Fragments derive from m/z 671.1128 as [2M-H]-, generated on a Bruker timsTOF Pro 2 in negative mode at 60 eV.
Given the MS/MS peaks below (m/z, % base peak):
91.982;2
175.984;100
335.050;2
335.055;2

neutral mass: 336.0602
formula: C15H16N2O3S2
smiles: CNS(=O)(=O)c1csc(C(=O)NC2(c3ccccc3)CC2)c1
